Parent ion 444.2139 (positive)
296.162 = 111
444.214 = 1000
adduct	[M+H]+
neutral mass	443.2070
formula	C24H25N7O2
smiles	COc1ccccc1CC(=O)N1CCCN(c2ccc3nnc(-c4cccnc4)n3n2)CC1
instrument	Orbitrap ID-X
collision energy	NCE 20%
